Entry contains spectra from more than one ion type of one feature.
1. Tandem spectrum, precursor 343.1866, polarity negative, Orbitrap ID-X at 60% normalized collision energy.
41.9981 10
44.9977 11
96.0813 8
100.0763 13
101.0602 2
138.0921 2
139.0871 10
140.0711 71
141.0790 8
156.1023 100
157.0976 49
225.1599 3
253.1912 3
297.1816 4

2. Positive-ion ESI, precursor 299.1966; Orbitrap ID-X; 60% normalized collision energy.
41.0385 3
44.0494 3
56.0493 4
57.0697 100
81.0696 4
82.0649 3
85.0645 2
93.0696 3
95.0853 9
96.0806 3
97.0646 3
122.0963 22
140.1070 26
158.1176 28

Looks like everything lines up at 298.1884 from 343.1866 as [M+HCOO]-, 298.1893 from 299.1966 as [M+H]+ neutral.
formula: C15H26N2O4
fragments: from the [M+H]+ precursor, 158.1176 C8H16NO2+, 140.1070 C8H14NO+, 122.0963 C8H12N+, 95.0853 C7H11+, 57.0697 C4H9+
smiles: CC(C)(C)C(=O)NCC(=O)N1CCC(CCC(=O)O)CC1
